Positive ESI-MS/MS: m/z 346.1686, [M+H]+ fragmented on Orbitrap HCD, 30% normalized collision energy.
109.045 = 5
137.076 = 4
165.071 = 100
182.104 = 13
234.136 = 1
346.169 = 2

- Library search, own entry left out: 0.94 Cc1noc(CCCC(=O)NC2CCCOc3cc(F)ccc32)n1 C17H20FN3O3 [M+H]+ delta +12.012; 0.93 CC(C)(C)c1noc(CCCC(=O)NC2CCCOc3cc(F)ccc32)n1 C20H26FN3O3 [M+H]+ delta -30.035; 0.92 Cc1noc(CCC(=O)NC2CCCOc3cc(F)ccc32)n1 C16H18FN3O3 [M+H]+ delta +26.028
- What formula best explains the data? C17H20FN5O2
- Determine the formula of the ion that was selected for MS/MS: C17H21FN5O2+
- Can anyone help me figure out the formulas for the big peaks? 182.104 C7H12N5O+; 165.071 C10H10FO+; 137.076 C9H10F+; 109.045 C7H6F+
- In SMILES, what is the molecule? c1c(F)ccc2c1OCCCC2NC(=O)N1CCn2nc(C)nc2C1
